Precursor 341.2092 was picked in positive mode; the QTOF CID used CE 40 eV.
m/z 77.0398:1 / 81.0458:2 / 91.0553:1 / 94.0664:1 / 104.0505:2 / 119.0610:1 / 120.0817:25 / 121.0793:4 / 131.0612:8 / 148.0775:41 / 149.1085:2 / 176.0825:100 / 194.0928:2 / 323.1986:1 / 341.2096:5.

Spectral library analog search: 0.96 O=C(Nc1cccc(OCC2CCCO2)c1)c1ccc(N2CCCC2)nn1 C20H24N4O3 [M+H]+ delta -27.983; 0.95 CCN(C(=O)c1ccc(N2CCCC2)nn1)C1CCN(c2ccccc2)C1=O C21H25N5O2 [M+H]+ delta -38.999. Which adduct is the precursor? [M+H]+. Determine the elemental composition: C18H24N6O. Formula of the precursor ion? C18H25N6O+. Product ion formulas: 176.0825 C9H10N3O+; 131.0612 C8H7N2+; 120.0817 C8H10N+. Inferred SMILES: Cc1cc(C2CCCN(C(=O)c3ccc(N4CCCC4)nn3)C2)n[nH]1.
